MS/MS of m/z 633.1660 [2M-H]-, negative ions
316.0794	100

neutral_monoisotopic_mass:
317.0868
Anyone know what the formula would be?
C12H19N3O3S2
Annotate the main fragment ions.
316.0794 C12H18N3O3S2-
Instrument:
Bruker timsTOF Pro 2
Which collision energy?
20 eV
Collision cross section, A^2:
231.0
